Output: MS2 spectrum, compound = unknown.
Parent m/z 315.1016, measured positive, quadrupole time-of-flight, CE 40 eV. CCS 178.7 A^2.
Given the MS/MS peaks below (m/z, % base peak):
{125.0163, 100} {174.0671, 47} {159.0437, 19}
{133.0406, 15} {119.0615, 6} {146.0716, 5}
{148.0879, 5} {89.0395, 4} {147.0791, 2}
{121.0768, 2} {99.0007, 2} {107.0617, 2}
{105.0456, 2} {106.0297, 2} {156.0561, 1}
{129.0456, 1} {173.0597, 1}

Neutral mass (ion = [M+H]+): 315.1016 - 1.0073 = 314.0943 Da.
Mass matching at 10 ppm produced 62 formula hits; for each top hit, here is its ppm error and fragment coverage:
C11H12F2N6O3 +1.4 ppm, 100%
C14H14N6OS -2.1 ppm, 100%
C13H18N2O5S +2.2 ppm, 100%
C16H15ClN4O +2.8 ppm, 100%
C15H15N4O2P +3.4 ppm, 100%
Both C16H15ClN4O and C11H12F2N6O3 annotate the same product ions, yet the formula is C16H15ClN4O (+2.8 ppm, RDBE 11).
Interpretation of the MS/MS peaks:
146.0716 C8H8N3+, loss of C8H8ClNO
125.0163 C7H6Cl+, loss of C9H10N4O; chlorobenzyl
89.0395 C7H5+, loss of C9H11ClN4O
Annotation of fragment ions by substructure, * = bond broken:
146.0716 *c1c[nH]cc1-c1cnn(C)c1
125.0163 *Cc1ccc(Cl)cc1
89.0395 *Cc1ccc(*)cc1
The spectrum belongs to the C16H15ClN4O compound Cn1cc(-c2c[nH]cc2C(=O)NCc2ccc(Cl)cc2)cn1.
